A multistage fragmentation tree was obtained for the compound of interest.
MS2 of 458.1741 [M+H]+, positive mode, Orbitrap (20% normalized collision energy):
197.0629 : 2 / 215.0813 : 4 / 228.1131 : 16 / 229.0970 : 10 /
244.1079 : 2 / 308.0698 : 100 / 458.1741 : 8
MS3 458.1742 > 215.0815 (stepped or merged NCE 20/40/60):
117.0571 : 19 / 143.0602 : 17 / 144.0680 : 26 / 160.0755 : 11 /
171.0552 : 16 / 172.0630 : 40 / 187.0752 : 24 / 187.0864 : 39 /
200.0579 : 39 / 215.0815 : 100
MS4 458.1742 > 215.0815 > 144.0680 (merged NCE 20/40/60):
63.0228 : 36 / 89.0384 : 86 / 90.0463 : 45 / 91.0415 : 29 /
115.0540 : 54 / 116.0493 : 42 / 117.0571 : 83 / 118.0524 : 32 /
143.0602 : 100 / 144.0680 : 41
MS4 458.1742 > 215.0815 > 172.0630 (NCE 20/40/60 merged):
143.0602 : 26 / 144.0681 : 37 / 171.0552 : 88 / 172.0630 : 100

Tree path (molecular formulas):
C23H28N3O5S+ -(C11H17NO3S)-> C12H11N2O2+ -(C3H3O2)-> C9H8N2+
C23H28N3O5S+ -(C11H17NO3S)-> C12H11N2O2+ -(C2H3O)-> C10H8N2O+
Question: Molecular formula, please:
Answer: C23H27N3O5S
Question: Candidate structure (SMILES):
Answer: COc1ccc(-c2ccc(=O)n(CCNS(=O)(=O)c3cc(C)c(OC)c(C)c3C)n2)cc1
